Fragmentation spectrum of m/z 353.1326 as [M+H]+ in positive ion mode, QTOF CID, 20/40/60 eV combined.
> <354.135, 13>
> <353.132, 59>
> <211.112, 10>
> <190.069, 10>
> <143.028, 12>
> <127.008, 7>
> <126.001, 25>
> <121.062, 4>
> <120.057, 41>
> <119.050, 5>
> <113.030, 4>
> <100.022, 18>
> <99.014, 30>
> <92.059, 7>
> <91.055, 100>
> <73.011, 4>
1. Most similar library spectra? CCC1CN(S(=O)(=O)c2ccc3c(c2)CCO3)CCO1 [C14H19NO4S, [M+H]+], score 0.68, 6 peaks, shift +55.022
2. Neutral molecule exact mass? 352.1245
3. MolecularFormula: C20H20N2O2S
4. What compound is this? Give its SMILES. Cc1ncsc1C(=O)NCCc1ccc(OCc2ccccc2)cc1
